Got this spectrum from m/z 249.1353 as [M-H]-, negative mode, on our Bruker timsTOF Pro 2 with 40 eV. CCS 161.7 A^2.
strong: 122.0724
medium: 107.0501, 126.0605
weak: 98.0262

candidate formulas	C12H18N4O2 (-1.6 ppm), C7H19ClN8 (+1.8 ppm), C11H22O6 (+3.7 ppm), C10H23N2O3P (-8.2 ppm), C12H23FO2S (+9.2 ppm); 10 CHNOPSFCl formulas within 10 ppm
formula	C12H18N4O2
fragments	122.0724 C6H8N3-, 98.0262 C4H4NO2-
groups	alcohol; urea; pyrimidine
smiles	CCc1ncc(NC(=O)NC2(CO)CCC2)cn1
